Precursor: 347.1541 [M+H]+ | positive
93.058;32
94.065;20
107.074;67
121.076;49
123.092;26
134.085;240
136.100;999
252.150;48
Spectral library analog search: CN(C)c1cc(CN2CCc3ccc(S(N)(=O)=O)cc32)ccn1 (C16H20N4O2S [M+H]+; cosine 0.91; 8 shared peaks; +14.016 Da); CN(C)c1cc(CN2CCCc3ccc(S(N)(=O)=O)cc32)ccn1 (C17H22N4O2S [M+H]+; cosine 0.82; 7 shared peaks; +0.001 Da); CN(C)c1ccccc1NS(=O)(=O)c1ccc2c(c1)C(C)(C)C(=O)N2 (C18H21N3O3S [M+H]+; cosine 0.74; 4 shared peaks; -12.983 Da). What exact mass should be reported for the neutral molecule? 346.1463. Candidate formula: C17H22N4O2S. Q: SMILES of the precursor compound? CNS(=O)(=O)c1ccc2c(c1)N(Cc1ccnc(N(C)C)c1)CC2. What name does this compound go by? 1-{[2-(dimethylamino)pyridin-4-yl]methyl}-N-methyl-2,3-dihydro-1H-indole-6-sulfonamide. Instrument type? Bruker timsTOF Pro 2. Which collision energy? 40 eV. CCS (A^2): 176.8.
